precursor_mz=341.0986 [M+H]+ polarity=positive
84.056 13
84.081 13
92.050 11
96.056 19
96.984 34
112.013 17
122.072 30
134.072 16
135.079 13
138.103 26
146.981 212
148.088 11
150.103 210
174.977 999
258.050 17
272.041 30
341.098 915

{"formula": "C15H15ClF2N4O", "smiles": "Cc1nc(C2CCCCN2C(=O)c2ccc(F)c(Cl)c2F)n[nH]1", "name": "1-(3-chloro-2,4-difluorobenzoyl)-2-(5-methyl-1H-1,2,4-triazol-3-yl)piperidine", "instrument": "Bruker timsTOF Pro 2", "collision_energy": "stepped 20/40/60 eV", "ccs": "176.6"}
